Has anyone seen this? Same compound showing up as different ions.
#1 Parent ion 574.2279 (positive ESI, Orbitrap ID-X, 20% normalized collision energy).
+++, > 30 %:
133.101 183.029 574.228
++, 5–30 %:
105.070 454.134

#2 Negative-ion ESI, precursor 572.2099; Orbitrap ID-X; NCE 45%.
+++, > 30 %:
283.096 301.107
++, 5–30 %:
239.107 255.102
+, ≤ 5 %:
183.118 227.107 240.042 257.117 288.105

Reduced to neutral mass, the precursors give 573.2206 from 574.2279 as [M+H]+; 573.2172 from 572.2099 as [M-H]-.
Formula: C33H35NO6S
Fragments: from the [M+H]+ precursor, 454.134 C24H24NO6S+, 133.101 C10H13+, 105.070 C8H9+
Class: Benzenoids > Benzene and substituted derivatives > Anilides
Smiles: c1(NC(=O)c2cc(Cc3ccccc3C(C)C)c(O)c(O)c2O)ccc(S(=O)(=O)c2ccccc2C(C)(C)C)cc1
Name: TW-37
